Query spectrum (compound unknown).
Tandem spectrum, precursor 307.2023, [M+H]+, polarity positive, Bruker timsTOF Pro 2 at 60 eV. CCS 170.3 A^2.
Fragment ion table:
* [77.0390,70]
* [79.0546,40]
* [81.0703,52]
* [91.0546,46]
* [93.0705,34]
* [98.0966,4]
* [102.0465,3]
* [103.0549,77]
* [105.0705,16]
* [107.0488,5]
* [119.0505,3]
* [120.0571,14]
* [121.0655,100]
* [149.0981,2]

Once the [M+H]+ adduct is accounted for, M = 307.2023 - 1.0073 = 306.1950 Da.
formula_candidates=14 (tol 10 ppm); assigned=C17H26N2O3; error=+2.2 ppm; rdbe=6
With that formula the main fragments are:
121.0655 C8H9O+, loss of C9H18N2O2
103.0549 C8H7+, loss of C9H20N2O3
91.0546 C7H7+, loss of C10H20N2O3; benzyl/tropylium
81.0703 C6H9+, loss of C11H18N2O3
77.0390 C6H5+, loss of C11H22N2O3; phenyl
Structure: CCOc1ccccc1CCNC(=O)NC1(CO)CCCC1 (C17H26N2O3).
